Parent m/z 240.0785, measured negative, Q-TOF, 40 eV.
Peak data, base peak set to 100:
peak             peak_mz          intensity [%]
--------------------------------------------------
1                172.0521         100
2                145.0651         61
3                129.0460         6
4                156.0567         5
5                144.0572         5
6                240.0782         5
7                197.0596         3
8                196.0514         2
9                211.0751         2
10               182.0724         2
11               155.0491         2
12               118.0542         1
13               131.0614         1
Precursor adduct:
[M-H]-
Molecular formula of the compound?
C13H11N3O2
Key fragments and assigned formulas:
172.0521 C9H6N3O-; 156.0567 C9H6N3-; 144.0572 C8H6N3-; 129.0460 C8H5N2-
Which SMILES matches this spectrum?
Cc1nc2cc(NC(=O)c3ccco3)ccc2[nH]1
